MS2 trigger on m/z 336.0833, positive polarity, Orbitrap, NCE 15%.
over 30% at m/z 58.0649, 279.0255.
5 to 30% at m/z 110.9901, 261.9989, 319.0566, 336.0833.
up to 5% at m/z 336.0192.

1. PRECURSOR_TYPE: [M+H]+
2. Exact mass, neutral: 335.0762
3. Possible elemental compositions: C11H13F3N5O2P (+0.4 ppm), C15H17N3O2S2 (-0.6 ppm), C13H11F2N7S (-1.3 ppm), C12H15F2N3O4S (+2.7 ppm), C9H14ClF4N5O2 (-3.6 ppm); 43 CHNOPSFCl formulas within 5 ppm
4. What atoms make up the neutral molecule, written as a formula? C15H17N3O2S2
5. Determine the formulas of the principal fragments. 319.0566 C15H15N2O2S2+; 279.0255 C12H11N2O2S2+; 58.0649 C3H8N+
6. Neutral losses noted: H3N (ammonia) to 319.0566
7. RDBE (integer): 9
8. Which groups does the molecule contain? amide, tertiary amine, thiophene
9. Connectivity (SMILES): CCN1CCc2c(sc(NC(=O)c3cccs3)c2C(N)=O)C1
